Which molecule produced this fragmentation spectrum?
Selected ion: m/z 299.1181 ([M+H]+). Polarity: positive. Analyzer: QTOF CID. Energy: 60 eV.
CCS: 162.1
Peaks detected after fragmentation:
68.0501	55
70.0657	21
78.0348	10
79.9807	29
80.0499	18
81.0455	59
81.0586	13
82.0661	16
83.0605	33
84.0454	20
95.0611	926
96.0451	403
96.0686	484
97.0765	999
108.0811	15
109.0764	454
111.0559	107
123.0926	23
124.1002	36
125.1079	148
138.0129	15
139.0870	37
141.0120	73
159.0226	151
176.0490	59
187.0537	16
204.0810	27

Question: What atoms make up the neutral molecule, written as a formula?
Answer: C12H18N4O3S
Question: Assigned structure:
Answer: CCn1nc(C)c(S(=O)(=O)NCc2ocnc2C)c1C
